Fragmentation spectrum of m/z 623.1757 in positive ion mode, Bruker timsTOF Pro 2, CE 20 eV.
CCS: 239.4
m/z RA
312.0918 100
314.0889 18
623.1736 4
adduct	[2M+H]+
formula	C14H15ClFN3O2
rdbe	8
